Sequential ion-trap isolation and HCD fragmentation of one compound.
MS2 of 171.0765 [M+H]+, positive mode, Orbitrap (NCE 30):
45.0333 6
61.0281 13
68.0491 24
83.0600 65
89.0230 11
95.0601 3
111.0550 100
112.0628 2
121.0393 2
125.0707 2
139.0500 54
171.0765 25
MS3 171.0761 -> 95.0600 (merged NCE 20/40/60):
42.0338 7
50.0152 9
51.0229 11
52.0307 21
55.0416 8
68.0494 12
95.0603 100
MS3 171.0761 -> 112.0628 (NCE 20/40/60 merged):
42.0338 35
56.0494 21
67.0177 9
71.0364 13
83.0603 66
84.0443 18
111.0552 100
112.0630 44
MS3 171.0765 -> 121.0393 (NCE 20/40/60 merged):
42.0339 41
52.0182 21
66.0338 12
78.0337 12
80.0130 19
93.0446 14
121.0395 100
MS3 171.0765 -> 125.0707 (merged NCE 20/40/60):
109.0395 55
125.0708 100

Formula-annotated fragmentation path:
C7H11N2O3+ -(C2H4O3)-> C5H7N2+
C7H11N2O3+ -(C2H3O2)-> C5H8N2O+
C7H11N2O3+ -(CH6O2)-> C6H5N2O+
C7H11N2O3+ -(CH2O2)-> C6H9N2O+
Formula	C7H10N2O3
Smiles	n1(C)cc(C(OC)C(=O)O)cn1
